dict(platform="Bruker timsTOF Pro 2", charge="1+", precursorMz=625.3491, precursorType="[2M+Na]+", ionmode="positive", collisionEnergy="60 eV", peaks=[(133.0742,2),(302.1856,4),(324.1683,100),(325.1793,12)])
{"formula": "C17H23N3O2", "smiles": "C1CCN(C(=O)CCc2cccnc2)CC1N1CCCC1=O"}
